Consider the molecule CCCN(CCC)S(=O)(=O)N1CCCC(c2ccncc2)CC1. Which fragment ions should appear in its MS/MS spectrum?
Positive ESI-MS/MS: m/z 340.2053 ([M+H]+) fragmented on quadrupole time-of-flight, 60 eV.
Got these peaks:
m=79.0421 h=5 | m=80.0501 h=8 | m=93.0578 h=12 | m=104.0503 h=4 | m=106.0657 h=36 | m=117.0579 h=4 | m=118.0655 h=7 | m=119.0696 h=5 | m=120.0814 h=100 | m=130.0659 h=6 | m=131.0715 h=4 | m=132.0813 h=27 | m=134.0966 h=6 | m=144.0814 h=3 | m=146.0966 h=23 | m=147.0948 h=8 | m=175.1234 h=4
